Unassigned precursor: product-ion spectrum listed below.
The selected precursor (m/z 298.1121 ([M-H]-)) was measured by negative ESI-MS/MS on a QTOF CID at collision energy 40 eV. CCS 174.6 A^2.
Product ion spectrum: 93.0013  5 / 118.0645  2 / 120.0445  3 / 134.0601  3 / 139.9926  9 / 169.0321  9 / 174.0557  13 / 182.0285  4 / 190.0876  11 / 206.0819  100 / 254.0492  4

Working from [M-H]-: M = 298.1121 + 1.0073 = 299.1194 Da.
Elemental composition C14H21NO4S (+0.8 ppm, RDBE 5), picked from 30 formulas within 10 ppm.
Fragment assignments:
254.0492 C11H12NO4S-, loss of C3H8
190.0876 C11H12NO2-, loss of C3H8O2S
169.0321 C8H9O2S-, loss of C6H11NO2
139.9926 C6H4O2S-, loss of C8H16NO2
93.0013 C2H5O2S-, loss of C12H15NO2
The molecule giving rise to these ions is CCS(=O)(=O)c1ccc(C(C)NC(=O)CCOC)cc1 (C14H21NO4S).
